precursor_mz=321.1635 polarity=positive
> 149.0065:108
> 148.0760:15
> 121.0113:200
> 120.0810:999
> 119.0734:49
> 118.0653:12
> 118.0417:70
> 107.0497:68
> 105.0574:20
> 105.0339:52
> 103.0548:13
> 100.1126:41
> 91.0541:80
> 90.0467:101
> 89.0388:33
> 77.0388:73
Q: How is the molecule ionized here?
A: [M+H]+
Q: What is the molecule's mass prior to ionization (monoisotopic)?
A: 320.1558
Q: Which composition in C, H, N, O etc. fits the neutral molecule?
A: C17H24N2O2S
Q: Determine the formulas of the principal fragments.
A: 149.0065 C8H5OS+; 121.0113 C7H5S+; 120.0810 C8H10N+
Q: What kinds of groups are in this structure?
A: amide; thioether; benzene ring; piperidine
Q: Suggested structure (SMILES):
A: CNC(=O)c1ccc(CSCC(=O)N2CCC(C)CC2)cc1
Q: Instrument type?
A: Bruker timsTOF Pro 2
Q: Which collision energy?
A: 60 eV
Q: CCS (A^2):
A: 170.7
